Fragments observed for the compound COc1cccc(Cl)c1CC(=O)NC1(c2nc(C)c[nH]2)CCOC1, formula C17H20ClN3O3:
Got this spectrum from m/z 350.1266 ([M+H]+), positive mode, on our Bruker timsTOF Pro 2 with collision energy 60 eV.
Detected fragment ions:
95.061 284 C5H7N2+
109.076 202 C6H9N2+
121.077 242 C7H9N2+
123.056 284 C6H7N2O+
123.092 512 C7H11N2+
125.016 999 C7H6Cl+
151.087 325 C8H11N2O+
155.026 271 C8H8ClO+
